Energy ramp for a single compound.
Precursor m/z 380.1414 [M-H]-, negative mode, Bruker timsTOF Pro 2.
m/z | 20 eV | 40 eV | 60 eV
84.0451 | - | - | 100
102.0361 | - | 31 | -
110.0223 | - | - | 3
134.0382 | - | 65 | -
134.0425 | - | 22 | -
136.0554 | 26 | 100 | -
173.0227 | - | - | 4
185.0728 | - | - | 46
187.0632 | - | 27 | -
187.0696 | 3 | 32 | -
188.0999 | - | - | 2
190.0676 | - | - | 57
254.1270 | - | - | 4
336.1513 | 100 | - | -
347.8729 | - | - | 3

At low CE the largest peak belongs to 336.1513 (C20H19FN3O-); by high CE, 84.0451 (C4H6NO-) is largest.
1. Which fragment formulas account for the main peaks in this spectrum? 336.1513 C20H19FN3O-, 190.0676 C11H9FNO-, 187.0632 C11H9NO2-, 136.0554 C8H7FN-, 134.0425 C8H5FN-, 84.0451 C4H6NO-
2. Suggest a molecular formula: C21H20FN3O3
3. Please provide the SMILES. c1cc(C(C(=O)O)N2CCC(c3nc(-c4ccccc4)no3)CC2)ccc1F
